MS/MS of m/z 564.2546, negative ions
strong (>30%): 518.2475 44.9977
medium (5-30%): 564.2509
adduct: [M+HCOO]-
candidate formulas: C25H32F3N7O2 (-1.1 ppm), C35H34FNO2 (-1.8 ppm), C27H35F2N3O5 (+3.7 ppm); 114 CHNOPSFCl formulas within 5 ppm
formula: C25H32F3N7O2
fragments: 518.2475 C25H31F3N7O2-
rdbe: 12
class: Piperidines / Phenylpiperidines
smiles: CC(=O)N1CCN(CCOc2ccc(C3CCN(C4=Nn5c(nnc5C(F)(F)F)CC4)CC3)cc2)CC1
instrument: Orbitrap ID-X
collision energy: NCE 15%
